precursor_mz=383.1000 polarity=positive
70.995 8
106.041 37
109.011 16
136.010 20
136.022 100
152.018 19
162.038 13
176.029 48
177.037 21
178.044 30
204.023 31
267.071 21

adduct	[M+H]+
neutral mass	382.0922
formula	C19H18N4OS2
rdbe	13
groups	amide; thioether; benzene ring; thiazole; pyrimidine
smiles	Cc1nc(-c2ncccn2)sc1C(=O)N1CCC(C)Sc2ccccc21
name	2-methyl-5-[4-methyl-2-(pyrimidin-2-yl)-1,3-thiazole-5-carbonyl]-2,3,4,5-tetrahydro-1,5-benzothiazepine
instrument	Bruker timsTOF Pro 2
collision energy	60 eV
ccs	185.5
